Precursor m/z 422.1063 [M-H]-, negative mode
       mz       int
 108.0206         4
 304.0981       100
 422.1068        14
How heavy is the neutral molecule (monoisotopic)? 423.1132. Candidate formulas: C18H22ClN5O3S (+0.9 ppm), C14H23ClF4N3O3P (+8.1 ppm), C15H24Cl2FN7S (-9.3 ppm), C11H27FN5O5PS2 (-9.3 ppm); 207 CHNOPSFCl formulas within 10 ppm. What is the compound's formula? C18H22ClN5O3S. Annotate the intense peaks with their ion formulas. 304.0981 C14H15ClN5O-; 108.0206 C4H2N3O-. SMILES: O=C(Nc1ccnn1C1CCS(=O)(=O)C1)N1CCN(c2cccc(Cl)c2)CC1. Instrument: Bruker timsTOF Pro 2. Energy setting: 20 eV. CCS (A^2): 205.1.
